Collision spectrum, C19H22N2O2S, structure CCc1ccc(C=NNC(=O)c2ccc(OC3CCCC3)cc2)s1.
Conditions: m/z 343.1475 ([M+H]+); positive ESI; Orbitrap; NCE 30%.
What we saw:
# > 30 %
121.0283 [C7H5O2+]	138.0370 [C7H8NS+]	275.0848 [C14H15N2O2S+]	343.1468 [C19H23N2O2S+]
# 5–30 %
120.0443 [C7H6NO+]	136.0392 [C7H6NO2+]	155.0635 [C7H11N2S+]	163.0501 [C8H7N2O2+]	181.0429 [C8H9N2OS+]	189.0909 [C12H13O2+]
# ≤ 5 %
95.0490 [C6H7O+]	204.1020 [C12H14NO2+]	257.0748 [C14H13N2OS+]
